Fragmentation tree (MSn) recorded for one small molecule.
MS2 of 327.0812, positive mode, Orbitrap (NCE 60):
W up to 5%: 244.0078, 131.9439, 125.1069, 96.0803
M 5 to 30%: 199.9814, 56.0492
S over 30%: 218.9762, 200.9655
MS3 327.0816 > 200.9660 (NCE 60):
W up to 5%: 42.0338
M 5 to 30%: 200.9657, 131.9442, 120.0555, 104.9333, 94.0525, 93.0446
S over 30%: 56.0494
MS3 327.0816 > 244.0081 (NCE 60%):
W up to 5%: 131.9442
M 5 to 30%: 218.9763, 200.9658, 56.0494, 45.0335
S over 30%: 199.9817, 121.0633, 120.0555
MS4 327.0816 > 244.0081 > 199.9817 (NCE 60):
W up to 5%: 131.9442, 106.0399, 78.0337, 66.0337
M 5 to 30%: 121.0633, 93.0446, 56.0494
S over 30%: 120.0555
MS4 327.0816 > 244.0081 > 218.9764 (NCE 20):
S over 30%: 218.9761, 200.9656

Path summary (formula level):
C13H20BrN4O+ -(C7H14N2)-> C6H6BrN2O+
C13H20BrN4O+ -(C5H9N)-> C8H11BrN3O+ -(C2H4O)-> C6H7BrN3+
1. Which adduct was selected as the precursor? [M+H]+
2. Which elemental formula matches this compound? C13H19BrN4O
3. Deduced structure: Cc1c(Br)c(C(=O)N2CCN3CCCC3C2)nn1C
